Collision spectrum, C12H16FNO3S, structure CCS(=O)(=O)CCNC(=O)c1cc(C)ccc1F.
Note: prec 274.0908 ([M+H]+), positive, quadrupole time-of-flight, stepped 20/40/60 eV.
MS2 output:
S (over 30%): [109.045 / 137.041]
M (5 to 30%): [83.029]
W (up to 5%): [274.091]
